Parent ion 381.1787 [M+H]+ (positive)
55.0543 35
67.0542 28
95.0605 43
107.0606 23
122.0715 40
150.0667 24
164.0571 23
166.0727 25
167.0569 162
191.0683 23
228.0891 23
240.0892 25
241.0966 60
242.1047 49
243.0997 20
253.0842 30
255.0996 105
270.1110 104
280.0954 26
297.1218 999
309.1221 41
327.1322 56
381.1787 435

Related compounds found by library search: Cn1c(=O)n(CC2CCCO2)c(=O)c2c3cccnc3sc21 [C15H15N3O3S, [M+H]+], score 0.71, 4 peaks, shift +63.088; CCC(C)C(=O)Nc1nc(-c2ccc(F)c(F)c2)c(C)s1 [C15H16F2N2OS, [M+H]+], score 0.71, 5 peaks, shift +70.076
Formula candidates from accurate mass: C21H27F2O2P (-0.7 ppm), C18H20N8O2 (+1.3 ppm), C15H21FN8O3 (-1.7 ppm), C19H34Cl2OS (+1.8 ppm), C18H34ClO2PS (+2.3 ppm); 41 CHNOPSFCl formulas within 5 ppm
Formula: C18H20N8O2
Present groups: pyridine, imidazole, pyrimidine
Inferred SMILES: Cc1cc2ncnn2cc1Nc1ncc2c(n1)n(C1CCOCC1)c(=O)n2C
Instrument: Orbitrap ID-X
Energy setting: merged NCE 20/45/60
